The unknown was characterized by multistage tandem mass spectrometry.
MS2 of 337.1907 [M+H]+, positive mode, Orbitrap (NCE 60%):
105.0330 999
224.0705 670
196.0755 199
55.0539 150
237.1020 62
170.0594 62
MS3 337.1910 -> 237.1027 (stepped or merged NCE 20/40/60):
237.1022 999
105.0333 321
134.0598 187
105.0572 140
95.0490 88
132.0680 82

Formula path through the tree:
C21H25N2O2+ -(C6H12O)-> C15H13N2O+
FORMULA	C21H24N2O2
SMILES	CN(C(=O)c1cccc(NC(=O)c2ccccc2)c1)C1CCCCC1
